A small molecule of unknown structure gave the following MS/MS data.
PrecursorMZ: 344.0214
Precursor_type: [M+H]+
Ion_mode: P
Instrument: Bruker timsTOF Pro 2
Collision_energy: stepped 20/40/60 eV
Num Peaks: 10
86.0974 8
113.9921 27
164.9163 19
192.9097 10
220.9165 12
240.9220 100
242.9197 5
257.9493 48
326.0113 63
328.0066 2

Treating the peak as [M+H]+ leaves a neutral of 344.0214 - 1.0073 = 343.0141 Da.
Allowing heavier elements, C10H13BrF3N3O2 fits at -0.6 ppm (RDBE 4).
Product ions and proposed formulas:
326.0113 C10H12BrF3N3O+, loss of water (H2O)
257.9493 C5H4BrF3N3O+, loss of C5H10O
240.9220 C5HBrF3N2O+, loss of C5H13NO
86.0974 C5H12N+, loss of C5H2BrF3N2O2
Observed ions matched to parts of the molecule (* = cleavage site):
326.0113 *C(CC)C(C)NC(=O)c1n[nH]c(C(F)(F)F)c1Br
257.9493 *NC(=O)c1n[nH]c(C(F)(F)F)c1Br
240.9220 *C(=O)c1n[nH]c(C(F)(F)F)c1Br
86.0974 *NC(C)C(*)CC
Our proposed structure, CCC(O)C(C)NC(=O)c1n[nH]c(C(F)(F)F)c1Br, matches the formula C10H13BrF3N3O2.
